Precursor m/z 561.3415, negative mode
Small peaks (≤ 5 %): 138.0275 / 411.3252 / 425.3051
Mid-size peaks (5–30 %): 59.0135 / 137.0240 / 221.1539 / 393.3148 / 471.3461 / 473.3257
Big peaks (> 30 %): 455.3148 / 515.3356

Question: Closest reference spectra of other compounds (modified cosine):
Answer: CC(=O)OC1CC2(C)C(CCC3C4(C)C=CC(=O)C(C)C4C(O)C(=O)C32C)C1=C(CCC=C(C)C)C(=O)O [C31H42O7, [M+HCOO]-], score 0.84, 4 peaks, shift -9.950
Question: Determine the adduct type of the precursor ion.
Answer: [M+HCOO]-
Question: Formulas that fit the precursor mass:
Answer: C20H50ClN8O3P (+0.2 ppm), C24H45FN6O5 (-0.5 ppm), C31H48O6 (-3.5 ppm), C22H50FN4O6P (-3.7 ppm), C22H44F4N6O3 (+4.3 ppm); 52 CHNOPSFCl formulas within 5 ppm
Question: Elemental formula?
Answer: C31H48O6
Question: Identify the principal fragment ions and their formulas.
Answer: 515.3356 C31H47O6-; 473.3257 C29H45O5-; 471.3461 C30H47O4-; 455.3148 C29H43O4-; 393.3148 C28H41O-; 221.1539 C14H21O2-; 137.0240 C7H5O3-; 59.0135 C2H3O2-
Question: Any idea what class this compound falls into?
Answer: Steroids and steroid derivatives / Steroid esters
Question: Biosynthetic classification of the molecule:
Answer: Terpenoids; Triterpenoids; Fusidane triterpenoids
Question: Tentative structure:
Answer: CC(=O)OC1CC2(C)C(CC(O)C3C4(C)CCC(O)C(C)C4CCC32C)C1=C(CCC=C(C)C)C(=O)O
Question: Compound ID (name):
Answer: fusidic acid
Question: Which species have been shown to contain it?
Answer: Escherichia coli
Question: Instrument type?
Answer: Orbitrap ID-X
Question: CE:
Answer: NCE 20
